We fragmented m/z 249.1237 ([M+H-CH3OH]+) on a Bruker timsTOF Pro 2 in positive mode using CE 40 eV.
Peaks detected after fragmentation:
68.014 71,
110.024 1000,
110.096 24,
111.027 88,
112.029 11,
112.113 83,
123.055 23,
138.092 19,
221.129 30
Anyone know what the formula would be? C14H20N2O4. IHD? 6. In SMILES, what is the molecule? COC(=O)C1(N(C)C(=O)c2ncoc2C)CCCCC1.
